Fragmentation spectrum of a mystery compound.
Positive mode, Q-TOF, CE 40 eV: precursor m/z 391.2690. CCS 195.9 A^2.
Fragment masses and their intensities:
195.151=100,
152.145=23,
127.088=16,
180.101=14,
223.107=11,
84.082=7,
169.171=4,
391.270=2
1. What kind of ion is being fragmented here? [M+H]+
2. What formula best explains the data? C19H33F3N4O
3. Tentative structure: O=C(NCC1CCN(CC(F)(F)F)CC1)NC1CCN(C2CCCC2)CC1
4. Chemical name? 1-(1-cyclopentylpiperidin-4-yl)-3-{[1-(2,2,2-trifluoroethyl)piperidin-4-yl]methyl}urea
